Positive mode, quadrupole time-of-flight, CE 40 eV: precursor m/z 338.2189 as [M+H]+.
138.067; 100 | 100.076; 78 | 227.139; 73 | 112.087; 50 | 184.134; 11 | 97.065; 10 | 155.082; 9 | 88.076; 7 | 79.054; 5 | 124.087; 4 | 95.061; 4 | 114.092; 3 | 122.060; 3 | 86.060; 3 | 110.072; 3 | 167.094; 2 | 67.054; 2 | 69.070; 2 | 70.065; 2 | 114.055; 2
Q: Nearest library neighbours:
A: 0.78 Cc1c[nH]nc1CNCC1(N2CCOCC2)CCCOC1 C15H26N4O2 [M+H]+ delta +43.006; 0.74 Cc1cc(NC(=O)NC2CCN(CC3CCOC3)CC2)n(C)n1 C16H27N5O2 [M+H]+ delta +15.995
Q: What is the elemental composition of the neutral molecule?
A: C16H27N5O3
Q: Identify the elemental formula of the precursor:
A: C16H28N5O3+
Q: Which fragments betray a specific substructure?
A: 100.076 = methylene-morpholinium
Q: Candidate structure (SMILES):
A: Cc1cc(NC(=O)NCC(C2CCOC2)N2CCOCC2)n(C)n1
